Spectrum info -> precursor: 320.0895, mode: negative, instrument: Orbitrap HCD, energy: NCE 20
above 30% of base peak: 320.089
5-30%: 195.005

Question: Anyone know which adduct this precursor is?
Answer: [M-H]-
Question: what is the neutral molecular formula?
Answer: C15H19N3OS2
Question: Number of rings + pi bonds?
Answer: 8
Question: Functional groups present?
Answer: amide; secondary amine; pyrrolidine; thiophene; thiazole
Question: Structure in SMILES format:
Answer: Cc1ccc(-c2csc(NC(=O)CCC3CCNC3)n2)s1
